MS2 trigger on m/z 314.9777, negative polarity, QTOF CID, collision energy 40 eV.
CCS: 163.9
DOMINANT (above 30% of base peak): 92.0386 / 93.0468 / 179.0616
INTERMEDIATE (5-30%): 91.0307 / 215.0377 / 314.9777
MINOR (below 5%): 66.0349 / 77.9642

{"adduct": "[M-H]-", "formula": "C12H10Cl2N2O2S", "smiles": "Cc1c(Cl)ccc(S(=O)(=O)Nc2ccncc2)c1Cl", "name": "2,4-dichloro-3-methyl-N-(pyridin-4-yl)benzene-1-sulfonamide"}
